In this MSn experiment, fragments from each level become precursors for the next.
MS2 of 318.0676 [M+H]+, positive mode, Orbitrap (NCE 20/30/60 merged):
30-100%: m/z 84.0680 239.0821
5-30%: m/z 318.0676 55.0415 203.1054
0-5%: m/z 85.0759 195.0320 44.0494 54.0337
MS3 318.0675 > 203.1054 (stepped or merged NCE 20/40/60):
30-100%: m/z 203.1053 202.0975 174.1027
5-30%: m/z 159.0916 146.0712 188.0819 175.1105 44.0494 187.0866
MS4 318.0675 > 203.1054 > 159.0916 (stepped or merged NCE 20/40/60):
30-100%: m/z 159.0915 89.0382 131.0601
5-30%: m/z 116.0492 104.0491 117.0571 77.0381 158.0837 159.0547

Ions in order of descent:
C12H17ClN3O3S+ -(CH4ClO2S)-> C11H13N3O+ -(CH2NO)-> C10H11N2+
- What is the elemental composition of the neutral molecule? C12H16ClN3O3S
- What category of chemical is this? Benzenoids > Benzene and substituted derivatives > Sulfanilides
- Tentative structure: Cc1c(OCC2=NCCN2)ccc(Cl)c1NS(C)(=O)=O
- What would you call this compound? Dabuzalgron
